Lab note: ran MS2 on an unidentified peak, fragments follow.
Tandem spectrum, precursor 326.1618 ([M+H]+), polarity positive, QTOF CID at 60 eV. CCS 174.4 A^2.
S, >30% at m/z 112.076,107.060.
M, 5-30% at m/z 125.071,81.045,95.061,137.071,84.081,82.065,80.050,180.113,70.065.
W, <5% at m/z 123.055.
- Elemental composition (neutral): C17H19N5O2
- Can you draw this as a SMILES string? c1ccc(-c2nnc(CN3CCOC(Cn4cccn4)C3)o2)cc1
